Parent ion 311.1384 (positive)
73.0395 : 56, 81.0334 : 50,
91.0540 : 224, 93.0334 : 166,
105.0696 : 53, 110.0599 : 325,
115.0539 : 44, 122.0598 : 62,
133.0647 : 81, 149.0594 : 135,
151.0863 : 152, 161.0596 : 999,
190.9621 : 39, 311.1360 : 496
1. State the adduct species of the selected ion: [M+H]+
2. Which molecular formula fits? C18H18N2O3
3. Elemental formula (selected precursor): C18H19N2O3+
4. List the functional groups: urea; benzene ring; furan
5. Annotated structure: O=C(NCc1ccccc1)NCC(c1ccco1)c1ccco1
6. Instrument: Orbitrap ID-X
7. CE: NCE 30
